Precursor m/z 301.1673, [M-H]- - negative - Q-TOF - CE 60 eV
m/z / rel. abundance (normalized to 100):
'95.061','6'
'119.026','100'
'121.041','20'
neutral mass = 302.1743
precursor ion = C16H21N4O2-
formula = C16H22N4O2
rdbe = 8
smiles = Cc1cc(C(=O)NCc2ccc(OC(C)(C)C)nc2)n(C)n1
name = N-{[6-(tert-butoxy)pyridin-3-yl]methyl}-1,3-dimethyl-1H-pyrazole-5-carboxamide
